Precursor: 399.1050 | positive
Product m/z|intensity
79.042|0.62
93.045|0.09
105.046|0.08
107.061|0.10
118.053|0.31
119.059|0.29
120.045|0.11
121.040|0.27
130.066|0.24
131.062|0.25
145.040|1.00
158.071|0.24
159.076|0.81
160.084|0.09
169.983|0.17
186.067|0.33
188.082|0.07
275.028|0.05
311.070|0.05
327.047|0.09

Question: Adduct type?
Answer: [M+H]+
Question: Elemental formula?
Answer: C20H19ClN4OS
Question: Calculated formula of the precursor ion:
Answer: C20H20ClN4OS+
Question: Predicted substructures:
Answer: amide; thioether; benzene ring; pyridine; pyrazole; aryl chloride
Question: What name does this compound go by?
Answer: 7-chloro-2-methyl-5-[5-methyl-1-(pyridin-4-yl)-1H-pyrazole-4-carbonyl]-2,3,4,5-tetrahydro-1,5-benzothiazepine
Question: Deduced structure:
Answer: Cc1c(C(=O)N2CCC(C)Sc3ccc(Cl)cc32)cnn1-c1ccncc1
Question: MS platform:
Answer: Bruker timsTOF Pro 2
Question: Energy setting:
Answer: 60 eV
Question: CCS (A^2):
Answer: 199.0
